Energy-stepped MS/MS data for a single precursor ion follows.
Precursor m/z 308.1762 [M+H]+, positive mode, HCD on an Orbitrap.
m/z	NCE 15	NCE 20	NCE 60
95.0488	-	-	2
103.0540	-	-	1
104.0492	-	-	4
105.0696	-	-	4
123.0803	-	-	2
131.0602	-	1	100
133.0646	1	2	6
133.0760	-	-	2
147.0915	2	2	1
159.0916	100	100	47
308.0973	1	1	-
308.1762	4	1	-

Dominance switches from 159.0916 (C10H11N2+) to 131.0602 (C8H7N2+) across the collision energy range.
- Suggest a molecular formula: C19H21N3O
- Translate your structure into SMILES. CCn1nc(CNC(=O)c2cc(C)cc(C)c2)c2ccccc21
